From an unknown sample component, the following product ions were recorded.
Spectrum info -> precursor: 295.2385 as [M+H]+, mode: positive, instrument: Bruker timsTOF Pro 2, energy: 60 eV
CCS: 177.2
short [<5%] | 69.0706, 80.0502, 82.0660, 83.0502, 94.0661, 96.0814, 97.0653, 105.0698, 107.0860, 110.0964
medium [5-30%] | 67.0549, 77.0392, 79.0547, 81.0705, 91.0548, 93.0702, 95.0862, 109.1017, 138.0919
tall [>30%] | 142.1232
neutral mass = 294.2307
precursor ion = C17H31N2O2+
fragments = 142.1232 C8H16NO+; 95.0862 C7H11+; 91.0548 C7H7+; 81.0705 C6H9+; 79.0547 C6H7+
formula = C17H30N2O2
rdbe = 4
groups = amide, primary amine, pyrrolidine
smiles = NC1CCCCCCC1C(=O)N1CCC2(CCOCC2)C1
